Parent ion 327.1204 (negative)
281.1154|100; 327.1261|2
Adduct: [M+HCOO]-
Formula: C14H14N6O
Precursor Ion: C15H15N6O3-
Smiles: Cc1nc(-c2cccc(NC(=O)c3cnn(C)c3)c2)n[nH]1
Name: 1-methyl-N-[3-(5-methyl-1H-1,2,4-triazol-3-yl)phenyl]-1H-pyrazole-4-carboxamide
Instrument: Orbitrap ID-X
Collision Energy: NCE 15
